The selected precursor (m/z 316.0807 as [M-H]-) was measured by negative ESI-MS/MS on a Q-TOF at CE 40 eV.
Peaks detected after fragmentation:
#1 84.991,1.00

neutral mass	317.0875
precursor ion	C14H13F3NO4-
fragments	84.991 CF3O-
formula	C14H14F3NO4
rdbe	7
groups	carboxylic acid; amide; benzene ring; trifluoromethyl
smiles	CN(Cc1cccc(OC(F)(F)F)c1)C(=O)C1CC1C(=O)O
